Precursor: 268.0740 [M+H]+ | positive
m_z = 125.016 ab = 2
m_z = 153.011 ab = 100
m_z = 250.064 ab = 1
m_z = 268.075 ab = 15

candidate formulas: C13H14ClNO3 (+1.9 ppm), C8H15Cl2N5O (+5.1 ppm), C11H10F5NO (-5.7 ppm); 27 CHNOPSFCl formulas within 10 ppm
formula: C13H14ClNO3
fragments: 153.011 C8H6ClO+
smiles: Cc1cc(Cl)ccc1C(=O)N1CCC(C(=O)O)C1
instrument: Bruker timsTOF Pro 2
collision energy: 20 eV
ccs: 158.0
